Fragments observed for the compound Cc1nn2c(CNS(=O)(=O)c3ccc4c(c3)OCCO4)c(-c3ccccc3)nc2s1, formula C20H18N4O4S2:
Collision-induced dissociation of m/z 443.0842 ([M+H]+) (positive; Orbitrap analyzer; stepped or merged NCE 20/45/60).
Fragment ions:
146.060 77
163.050 83
187.032 523
199.006 68 C8H7O4S+
202.043 222 C10H8N3S+
216.059 322 C11H10N3S+
228.059 982 C12H10N3S+
443.083 999 C20H19N4O4S2+
